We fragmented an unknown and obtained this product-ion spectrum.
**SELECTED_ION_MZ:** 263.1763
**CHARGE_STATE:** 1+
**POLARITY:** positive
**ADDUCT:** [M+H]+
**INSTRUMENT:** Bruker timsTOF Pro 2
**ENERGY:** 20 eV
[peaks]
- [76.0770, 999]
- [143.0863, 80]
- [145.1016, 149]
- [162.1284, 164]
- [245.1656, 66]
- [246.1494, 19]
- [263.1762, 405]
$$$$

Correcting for [M+H]+, the parent compound comes out at 263.1763 - 1.0073 = 262.1690 Da.
Candidate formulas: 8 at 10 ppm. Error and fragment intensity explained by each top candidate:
C8H22N8S +0.8 ppm, 0%
C13H27O3P -2.9 ppm, 0%
C15H22N2O2 +3.4 ppm, 32%
C14H27ClO2 -3.6 ppm, 0%
C8H19FN8O +9.3 ppm, 10%
Top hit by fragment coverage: C15H22N2O2 [+3.4 ppm, RDBE 6]
Annotated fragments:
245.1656 C15H21N2O+, loss of water (H2O)
162.1284 C11H16N+, loss of C4H7NO2
145.1016 C11H13+, loss of C4H10N2O2
143.0863 C11H11+, loss of C4H12N2O2
76.0770 C3H10NO+, loss of C12H13NO
Record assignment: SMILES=CC1(CNC(=O)NCCCO)Cc2ccccc2C1; formula=C15H22N2O2
